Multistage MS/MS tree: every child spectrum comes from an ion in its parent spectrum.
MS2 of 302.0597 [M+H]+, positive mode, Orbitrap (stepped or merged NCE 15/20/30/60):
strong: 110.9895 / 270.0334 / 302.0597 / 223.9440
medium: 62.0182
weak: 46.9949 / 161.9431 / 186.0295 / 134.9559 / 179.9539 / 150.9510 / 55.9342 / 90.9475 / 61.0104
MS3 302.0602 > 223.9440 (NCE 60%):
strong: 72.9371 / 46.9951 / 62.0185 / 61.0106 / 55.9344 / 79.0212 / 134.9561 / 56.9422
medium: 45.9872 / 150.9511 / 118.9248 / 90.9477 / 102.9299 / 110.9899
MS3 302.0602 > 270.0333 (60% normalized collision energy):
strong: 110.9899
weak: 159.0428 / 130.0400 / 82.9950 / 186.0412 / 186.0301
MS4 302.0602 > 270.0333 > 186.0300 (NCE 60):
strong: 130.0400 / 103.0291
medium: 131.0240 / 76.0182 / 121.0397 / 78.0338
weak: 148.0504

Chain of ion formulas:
C14H12N3O3S+ -(CH4O)-> C13H8N3O2S+ -(C4H4S)-> C9H4N3O2+
- Assigned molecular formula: C14H11N3O3S
- Is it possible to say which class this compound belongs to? Benzimidazoles
- SMILES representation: COC(=O)Nc1nc2ccc(C(=O)c3cccs3)cc2[nH]1
- What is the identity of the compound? nocodazole
